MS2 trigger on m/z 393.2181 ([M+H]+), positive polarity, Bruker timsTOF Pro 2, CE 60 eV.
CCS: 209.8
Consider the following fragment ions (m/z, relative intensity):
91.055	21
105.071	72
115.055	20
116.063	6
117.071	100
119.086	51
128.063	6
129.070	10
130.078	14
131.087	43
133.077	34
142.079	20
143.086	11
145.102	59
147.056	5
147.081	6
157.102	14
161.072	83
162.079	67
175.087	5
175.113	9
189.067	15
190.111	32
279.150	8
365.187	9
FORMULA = C24H28N2O3
SMILES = CCN1C(=O)CCc2cc(NC(=O)C3(c4ccc(C)cc4)CCOCC3)ccc21
NAME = N-(1-ethyl-2-oxo-1,2,3,4-tetrahydroquinolin-6-yl)-4-(4-methylphenyl)oxane-4-carboxamide
